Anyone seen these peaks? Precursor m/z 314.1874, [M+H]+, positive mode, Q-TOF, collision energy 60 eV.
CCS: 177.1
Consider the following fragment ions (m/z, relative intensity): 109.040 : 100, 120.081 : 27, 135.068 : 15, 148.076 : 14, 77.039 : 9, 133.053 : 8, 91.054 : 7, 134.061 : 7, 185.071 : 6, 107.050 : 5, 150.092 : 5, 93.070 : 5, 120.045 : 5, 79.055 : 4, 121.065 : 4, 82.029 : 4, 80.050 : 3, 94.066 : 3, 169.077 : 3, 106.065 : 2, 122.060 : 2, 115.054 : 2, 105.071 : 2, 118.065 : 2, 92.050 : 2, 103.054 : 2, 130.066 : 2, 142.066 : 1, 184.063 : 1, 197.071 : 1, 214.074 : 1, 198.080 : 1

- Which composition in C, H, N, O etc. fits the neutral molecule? C18H23N3O2
- In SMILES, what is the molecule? c1(C)ccc2c(c1)OCCN2C(=O)c1cn(CCCC)nc1C
